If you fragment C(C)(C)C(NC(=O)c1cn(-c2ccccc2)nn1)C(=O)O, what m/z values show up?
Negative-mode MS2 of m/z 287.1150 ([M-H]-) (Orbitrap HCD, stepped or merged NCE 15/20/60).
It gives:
41.9981 7 CNO-
92.0500 13 C6H6N-
96.0085 3
96.0814 10
97.0163 3
116.0501 9
116.0712 8 C5H10NO2-
122.0608 3
140.0712 100
142.0506 8 C6H8NO3-
215.1186 32
287.1145 9 C14H15N4O3-
